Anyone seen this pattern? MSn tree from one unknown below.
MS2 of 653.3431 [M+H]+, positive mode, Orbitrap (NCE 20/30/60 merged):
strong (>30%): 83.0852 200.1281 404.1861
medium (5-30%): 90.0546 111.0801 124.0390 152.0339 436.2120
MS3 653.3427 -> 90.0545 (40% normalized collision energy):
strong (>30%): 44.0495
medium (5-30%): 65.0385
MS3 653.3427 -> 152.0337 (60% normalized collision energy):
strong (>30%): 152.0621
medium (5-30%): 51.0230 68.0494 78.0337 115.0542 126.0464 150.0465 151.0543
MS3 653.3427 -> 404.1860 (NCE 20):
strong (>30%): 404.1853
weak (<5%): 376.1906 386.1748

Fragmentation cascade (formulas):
C36H49N2O9+ -(C33H41NO7)-> C3H8NO2+
C36H49N2O9+ -(C11H23NO5)-> C25H26NO4+
What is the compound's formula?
C36H48N2O9
What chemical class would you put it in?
Organic acids and derivatives > Carboxylic acids and derivatives
What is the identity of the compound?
Hydroxymycotrienin A
Q: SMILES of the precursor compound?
COC1C=CC=CC=CCC(OC(=O)C(C)NC(=O)C2CCCCC2)C(C)C(O)C(C)=CCCC2=C(O)C(=O)C=C(NC(=O)C1)C2=O
